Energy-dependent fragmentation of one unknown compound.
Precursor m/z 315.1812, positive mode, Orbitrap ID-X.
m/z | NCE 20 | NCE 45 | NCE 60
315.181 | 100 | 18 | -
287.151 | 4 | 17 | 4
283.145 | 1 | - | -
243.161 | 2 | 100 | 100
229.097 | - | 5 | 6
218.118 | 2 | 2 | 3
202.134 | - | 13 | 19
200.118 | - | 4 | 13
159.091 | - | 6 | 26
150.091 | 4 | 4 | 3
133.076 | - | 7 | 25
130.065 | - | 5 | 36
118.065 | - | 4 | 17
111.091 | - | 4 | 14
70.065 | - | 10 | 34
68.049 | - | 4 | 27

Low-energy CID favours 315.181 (C17H23N4O2+), whereas high-energy CID favours 243.161 (C14H19N4+).
{"adduct": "[M+H]+", "fragments": "287.151 C15H19N4O2+; 243.161 C14H19N4+; 202.134 C12H16N3+; 200.118 C12H14N3+; 159.091 C10H11N2+; 133.076 C8H9N2+; 111.091 C6H11N2+; 70.065 C4H8N+", "formula": "C17H22N4O2", "smiles": "CCOC(=O)N1CCN(c2cc(C)nn2-c2ccccc2)CC1"}
